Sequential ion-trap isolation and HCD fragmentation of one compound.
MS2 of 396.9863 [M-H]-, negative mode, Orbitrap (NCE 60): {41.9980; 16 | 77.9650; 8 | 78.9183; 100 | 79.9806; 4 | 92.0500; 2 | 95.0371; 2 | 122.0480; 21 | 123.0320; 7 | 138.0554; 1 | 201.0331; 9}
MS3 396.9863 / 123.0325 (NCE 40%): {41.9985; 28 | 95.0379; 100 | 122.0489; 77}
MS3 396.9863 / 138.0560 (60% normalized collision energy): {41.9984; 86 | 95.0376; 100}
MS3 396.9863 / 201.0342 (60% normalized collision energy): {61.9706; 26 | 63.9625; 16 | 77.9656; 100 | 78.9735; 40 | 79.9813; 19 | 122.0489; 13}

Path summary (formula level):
C15H14BrN2O4S-, minus C8H5BrO gives C7H9N2O3S-
Formula	C15H15BrN2O4S
Smiles	COc1ncc(C)cc1S(=O)(=O)NC(=O)Cc1ccc(Br)cc1
